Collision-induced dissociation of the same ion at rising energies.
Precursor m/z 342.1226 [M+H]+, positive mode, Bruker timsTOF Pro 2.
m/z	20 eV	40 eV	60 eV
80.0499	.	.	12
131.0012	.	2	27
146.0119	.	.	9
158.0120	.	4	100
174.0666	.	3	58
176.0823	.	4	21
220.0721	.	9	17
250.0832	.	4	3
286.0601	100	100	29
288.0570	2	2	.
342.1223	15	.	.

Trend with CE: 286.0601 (C11H13ClN3O4+) dominant early, 158.0120 (C5H5ClN3O+) dominant late.
Which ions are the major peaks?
286.0601 C11H13ClN3O4+; 220.0721 C10H10N3O3+; 176.0823 C9H10N3O+; 174.0666 C9H8N3O+; 158.0120 C5H5ClN3O+; 131.0012 C4H4ClN2O+; 80.0499 C5H6N+
Neutral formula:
C15H20ClN3O4
Identify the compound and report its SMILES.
CC(C)(C)OC(=O)C12COCC1CN(c1cn[nH]c(=O)c1Cl)C2
